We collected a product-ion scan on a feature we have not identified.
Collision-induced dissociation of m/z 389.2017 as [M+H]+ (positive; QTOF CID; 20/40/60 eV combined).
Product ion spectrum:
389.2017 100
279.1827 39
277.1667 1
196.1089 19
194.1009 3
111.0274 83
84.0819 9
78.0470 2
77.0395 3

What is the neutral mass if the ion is [M+H]+? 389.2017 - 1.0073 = 388.1944 Da.
Elemental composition C20H28N4O2S (+2.9 ppm, RDBE 9), picked from 86 formulas within 10 ppm.
The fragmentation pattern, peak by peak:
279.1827 C14H23N4O2+, loss of C6H6S
196.1089 C9H14N3O2+, loss of C11H15NS
194.1009 C11H16NS+, loss of C9H13N3O2
111.0274 C6H7S+, loss of C14H22N4O2
84.0819 C5H10N+, loss of C15H19N3O2S; tetrahydropyridinium (piperidine type)
Fragmentation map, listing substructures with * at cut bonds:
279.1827 *N1CCCC(n2ncc(N3CCC(O)CC3)cc2=O)C1
196.1089 *n1ncc(N2CCC(O)CC2)cc1=O
194.1009 *C1CCCN(Cc2ccc(C)s2)C1
111.0274 *Cc1ccc(C)s1
The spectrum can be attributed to 5-(4-hydroxypiperidin-1-yl)-2-{1-[(5-methylthiophen-2-yl)methyl]piperidin-3-yl}-2,3-dihydropyridazin-3-one, C20H28N4O2S, Cc1ccc(CN2CCCC(n3ncc(N4CCC(O)CC4)cc3=O)C2)s1.
